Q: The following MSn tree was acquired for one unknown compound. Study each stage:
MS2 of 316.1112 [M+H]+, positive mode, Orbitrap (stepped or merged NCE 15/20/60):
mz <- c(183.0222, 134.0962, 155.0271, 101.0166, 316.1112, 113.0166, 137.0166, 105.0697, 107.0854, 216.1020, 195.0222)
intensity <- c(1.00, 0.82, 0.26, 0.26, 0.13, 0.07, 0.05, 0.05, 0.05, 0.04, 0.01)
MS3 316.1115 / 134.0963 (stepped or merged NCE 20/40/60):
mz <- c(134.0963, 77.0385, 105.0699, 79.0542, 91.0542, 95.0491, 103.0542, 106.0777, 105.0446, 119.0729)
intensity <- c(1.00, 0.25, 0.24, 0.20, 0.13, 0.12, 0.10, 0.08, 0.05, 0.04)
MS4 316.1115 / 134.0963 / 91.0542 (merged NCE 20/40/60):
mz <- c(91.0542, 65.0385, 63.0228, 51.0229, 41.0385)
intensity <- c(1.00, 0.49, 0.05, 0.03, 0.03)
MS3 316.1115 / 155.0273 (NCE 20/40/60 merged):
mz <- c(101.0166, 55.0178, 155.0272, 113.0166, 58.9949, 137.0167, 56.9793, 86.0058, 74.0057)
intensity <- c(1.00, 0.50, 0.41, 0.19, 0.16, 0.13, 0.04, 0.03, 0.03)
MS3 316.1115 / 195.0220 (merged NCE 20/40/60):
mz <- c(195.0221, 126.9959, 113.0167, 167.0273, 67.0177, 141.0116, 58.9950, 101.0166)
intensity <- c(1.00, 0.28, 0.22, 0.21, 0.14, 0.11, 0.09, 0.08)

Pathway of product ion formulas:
C16H18N3O2S+, minus C7H6N2O2S gives C9H12N+, minus C2H5N gives C7H7+
C16H18N3O2S+, minus C10H11NO gives C6H7N2OS+
C16H18N3O2S+, minus C8H11N gives C8H7N2O2S+
formula	C16H17N3O2S
smiles	Cc1cc(C)cc(N2CC(C(=O)Nc3nccs3)CC2=O)c1
